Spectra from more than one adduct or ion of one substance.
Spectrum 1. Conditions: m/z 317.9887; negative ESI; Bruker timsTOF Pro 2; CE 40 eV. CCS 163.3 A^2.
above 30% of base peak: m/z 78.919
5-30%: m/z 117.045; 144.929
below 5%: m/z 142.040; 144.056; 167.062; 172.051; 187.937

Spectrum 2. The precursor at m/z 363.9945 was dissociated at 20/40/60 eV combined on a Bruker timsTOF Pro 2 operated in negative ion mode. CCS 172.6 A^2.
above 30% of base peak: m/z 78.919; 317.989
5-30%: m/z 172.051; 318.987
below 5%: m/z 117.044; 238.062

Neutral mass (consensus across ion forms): 318.9960 from 317.9887 as [M-H]-, 318.9963 from 363.9945 as [M+HCOO]-
Question: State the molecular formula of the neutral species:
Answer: C13H10BrN3O2
Question: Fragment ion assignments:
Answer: from the [M+HCOO]- precursor, 317.989 C13H9BrN3O2-, 238.062 C13H8N3O2-, 172.051 C9H6N3O-, 117.044 C7H5N2-, 78.919 Br-
Question: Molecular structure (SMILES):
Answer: O=C(NCc1nc2ccccc2[nH]1)c1ccoc1Br
